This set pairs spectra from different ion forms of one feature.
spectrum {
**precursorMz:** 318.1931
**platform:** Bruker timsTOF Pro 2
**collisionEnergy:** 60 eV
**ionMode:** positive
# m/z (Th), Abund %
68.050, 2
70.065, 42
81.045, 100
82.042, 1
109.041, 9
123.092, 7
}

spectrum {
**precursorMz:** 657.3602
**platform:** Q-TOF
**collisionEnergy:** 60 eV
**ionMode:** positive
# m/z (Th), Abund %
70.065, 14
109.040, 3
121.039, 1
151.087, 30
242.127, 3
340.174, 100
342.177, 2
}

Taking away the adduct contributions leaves 317.1858 from 318.1931 as [M+H]+; 317.1855 from 657.3602 as [2M+Na]+.
{"formula": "C16H23N5O2", "fragments": "from the [2M+Na]+ precursor, 340.174 C16H23N5NaO2+; 151.087 C8H11N2O+; 70.065 C4H8N+", "name": "1-[2-(5-ethyl-1,2,4-oxadiazol-3-yl)pyrrolidin-1-yl]-2-[1-(propan-2-yl)-1H-pyrazol-3-yl]ethan-1-one", "smiles": "CCc1nc(C2CCCN2C(=O)Cc2ccn(C(C)C)n2)no1"}
